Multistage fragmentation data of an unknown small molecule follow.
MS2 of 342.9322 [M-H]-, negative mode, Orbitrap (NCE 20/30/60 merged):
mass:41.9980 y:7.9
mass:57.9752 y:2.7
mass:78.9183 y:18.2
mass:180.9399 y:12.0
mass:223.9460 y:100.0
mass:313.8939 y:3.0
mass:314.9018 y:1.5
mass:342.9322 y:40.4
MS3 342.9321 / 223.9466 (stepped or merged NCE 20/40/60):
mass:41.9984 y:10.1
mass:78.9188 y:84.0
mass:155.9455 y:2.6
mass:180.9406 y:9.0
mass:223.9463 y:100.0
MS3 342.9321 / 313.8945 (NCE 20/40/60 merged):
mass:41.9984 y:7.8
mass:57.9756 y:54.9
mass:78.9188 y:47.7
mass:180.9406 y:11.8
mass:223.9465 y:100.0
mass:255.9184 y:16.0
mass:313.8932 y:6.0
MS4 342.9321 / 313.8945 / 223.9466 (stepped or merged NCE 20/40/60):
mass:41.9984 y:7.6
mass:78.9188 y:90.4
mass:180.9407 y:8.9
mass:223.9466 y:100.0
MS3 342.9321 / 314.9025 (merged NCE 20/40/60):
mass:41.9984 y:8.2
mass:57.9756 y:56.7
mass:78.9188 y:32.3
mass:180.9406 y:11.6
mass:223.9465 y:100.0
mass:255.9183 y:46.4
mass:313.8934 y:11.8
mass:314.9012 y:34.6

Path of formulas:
C10H8BrN4OS2-, minus C2H5 gives C8H3BrN4OS2-
C10H8BrN4OS2-, minus C2H4 gives C8H4BrN4OS2-
1. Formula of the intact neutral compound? C10H9BrN4OS2
2. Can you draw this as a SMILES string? c1ncc(C(=O)Nc2nnc(SCC)s2)cc1Br
